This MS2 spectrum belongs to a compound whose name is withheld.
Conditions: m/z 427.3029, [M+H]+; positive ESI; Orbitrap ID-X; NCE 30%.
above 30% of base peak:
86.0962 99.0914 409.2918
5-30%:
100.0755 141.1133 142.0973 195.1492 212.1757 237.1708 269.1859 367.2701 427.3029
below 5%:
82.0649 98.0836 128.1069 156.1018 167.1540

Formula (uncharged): C20H38N6O4. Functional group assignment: amide; aldehyde; guanidine. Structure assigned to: Leupeptin. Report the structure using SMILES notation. O=C(NC(C=O)CCCN=C(N)N)C(CC(C)C)NC(=O)C(CC(C)C)NC(C)=O. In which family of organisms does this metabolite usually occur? Streptomycetaceae.
